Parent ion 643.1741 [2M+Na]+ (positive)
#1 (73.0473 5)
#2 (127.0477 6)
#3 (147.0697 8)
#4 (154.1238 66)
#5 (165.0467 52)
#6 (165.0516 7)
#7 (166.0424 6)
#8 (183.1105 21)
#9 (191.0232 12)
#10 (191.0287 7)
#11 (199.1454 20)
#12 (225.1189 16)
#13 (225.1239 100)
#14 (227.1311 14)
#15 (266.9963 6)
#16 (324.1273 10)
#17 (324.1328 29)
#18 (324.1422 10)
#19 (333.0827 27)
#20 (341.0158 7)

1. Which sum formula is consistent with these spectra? C13H18N4OS2
2. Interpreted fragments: 166.0424 C7H8N3S+, 165.0467 C6H10N2NaS+
3. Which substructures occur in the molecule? urea; thiazole
4. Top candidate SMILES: Cc1csc(C(C)NC(=O)NC(C)c2nc(C)cs2)n1
5. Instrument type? Bruker timsTOF Pro 2
6. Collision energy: 60 eV
7. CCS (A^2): 248.1
